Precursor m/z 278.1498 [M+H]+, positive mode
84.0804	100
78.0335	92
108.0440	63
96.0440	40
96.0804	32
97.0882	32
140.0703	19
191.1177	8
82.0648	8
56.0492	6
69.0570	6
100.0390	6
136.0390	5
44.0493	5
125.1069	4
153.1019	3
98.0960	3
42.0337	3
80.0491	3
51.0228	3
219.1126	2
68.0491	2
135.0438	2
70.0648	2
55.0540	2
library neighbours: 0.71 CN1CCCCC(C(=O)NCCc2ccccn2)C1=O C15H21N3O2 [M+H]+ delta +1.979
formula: C14H19N3O3
fragments: 108.0440 C6H6NO+, 84.0804 C5H10N+, 78.0335 C5H4N+
rdbe: 7
smiles: CNC(=O)C1CCCCN1C(=O)COc1cccnc1
instrument: Orbitrap ID-X
collision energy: NCE 60
